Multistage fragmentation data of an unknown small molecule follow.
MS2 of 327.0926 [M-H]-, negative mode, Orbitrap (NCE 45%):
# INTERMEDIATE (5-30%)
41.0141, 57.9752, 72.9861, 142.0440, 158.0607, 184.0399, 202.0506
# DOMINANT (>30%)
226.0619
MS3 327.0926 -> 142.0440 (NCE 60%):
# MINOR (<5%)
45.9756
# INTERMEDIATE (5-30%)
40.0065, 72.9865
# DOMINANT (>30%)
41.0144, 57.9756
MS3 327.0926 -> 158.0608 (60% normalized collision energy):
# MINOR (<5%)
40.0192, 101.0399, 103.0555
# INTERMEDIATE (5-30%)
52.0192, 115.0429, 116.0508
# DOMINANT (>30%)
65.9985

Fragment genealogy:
C16H15N4O2S- -(C11H7NO2)-> C5H8N3S-
C16H15N4O2S- -(C6H7N3OS)-> C10H8NO-
Question: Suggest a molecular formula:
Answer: C16H16N4O2S
Question: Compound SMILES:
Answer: Cc1onc(-c2ccccc2)c1C(=O)Nc1nnc(C(C)C)s1
